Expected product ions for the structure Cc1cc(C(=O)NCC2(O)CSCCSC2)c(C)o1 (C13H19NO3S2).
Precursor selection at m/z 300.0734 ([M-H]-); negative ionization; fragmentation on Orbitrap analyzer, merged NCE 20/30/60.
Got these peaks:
strong (>30%): 58.9955 [C2H3S-] 240.0690 [C11H14NO3S-]
medium (5-30%): 41.9980 [CNO-] 138.0554 [C7H8NO2-] 192.0655 [C10H10NO3-] 194.0812 [C10H12NO3-] 222.0583 [C11H12NO2S-] 300.0723 [C13H18NO3S2-]
